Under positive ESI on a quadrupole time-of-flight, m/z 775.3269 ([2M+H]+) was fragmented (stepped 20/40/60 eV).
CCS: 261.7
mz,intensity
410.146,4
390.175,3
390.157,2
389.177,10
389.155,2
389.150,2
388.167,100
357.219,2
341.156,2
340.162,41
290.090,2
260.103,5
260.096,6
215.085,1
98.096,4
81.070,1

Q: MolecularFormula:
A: C18H24F3N3OS
Q: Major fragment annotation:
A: 388.167 C18H25F3N3OS+, 98.096 C6H12N+
Q: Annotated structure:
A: CSC1CCCC(NC(=O)C2CCc3nc(C)nc(C(F)(F)F)c3C2)C1
Q: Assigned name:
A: 2-methyl-N-[3-(methylsulfanyl)cyclohexyl]-4-(trifluoromethyl)-5,6,7,8-tetrahydroquinazoline-6-carboxamide
